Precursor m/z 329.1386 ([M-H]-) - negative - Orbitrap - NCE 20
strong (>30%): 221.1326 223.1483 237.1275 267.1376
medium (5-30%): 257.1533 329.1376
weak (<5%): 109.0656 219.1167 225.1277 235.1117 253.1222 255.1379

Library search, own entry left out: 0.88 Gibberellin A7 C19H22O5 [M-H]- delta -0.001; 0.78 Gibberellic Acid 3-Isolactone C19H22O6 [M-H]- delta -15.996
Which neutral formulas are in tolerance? C13H15FN10 (-1.9 ppm), C19H22O5 (-2.6 ppm), C8H24ClN8O2P (+3.2 ppm), C12H27FN2O3S2 (+3.5 ppm), C10H24F2N6S2 (-4.0 ppm); 24 CHNOPSFCl formulas within 5 ppm
Empirical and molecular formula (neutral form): C19H22O5
What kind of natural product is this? Terpenoids > Diterpenoids > Gibberellins
Substructure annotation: carboxylic acid; lactone; alcohol
Which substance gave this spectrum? 13-Deoxy-Isogibberellic acid
What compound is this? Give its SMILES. C=C1CC23CC1CCC2C1=CC2OC(=O)C(C)(C2O)C1C3C(=O)O
Reported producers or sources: Spinacia oleracea
